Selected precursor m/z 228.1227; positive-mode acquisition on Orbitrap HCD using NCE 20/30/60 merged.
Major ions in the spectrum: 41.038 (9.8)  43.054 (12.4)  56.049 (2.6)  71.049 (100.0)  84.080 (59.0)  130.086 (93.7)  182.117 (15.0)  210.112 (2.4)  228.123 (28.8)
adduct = [M+H]+
formula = C11H17NO4
smiles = N1(C(=O)C2CCCO2)CCCCC1C(=O)O
name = 1-(oxolane-2-carbonyl)piperidine-2-carboxylic acid
